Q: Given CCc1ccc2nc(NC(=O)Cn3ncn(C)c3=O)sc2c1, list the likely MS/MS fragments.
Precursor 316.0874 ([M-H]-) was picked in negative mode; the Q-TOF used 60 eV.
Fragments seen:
(98.035,22) "C3H4N3O-"
(130.053,2)
(134.006,2) "C7H4NS-"
(147.009,6)
(147.015,14) "C8H5NS-"
(148.011,14) "C7H4N2S-"
(150.038,53) "C8H8NS-"
(161.019,4) "C8H5N2S-"
(162.039,5) "C9H8NS-"
(176.042,8) "C9H8N2S-"
(177.048,100) "C9H9N2S-"
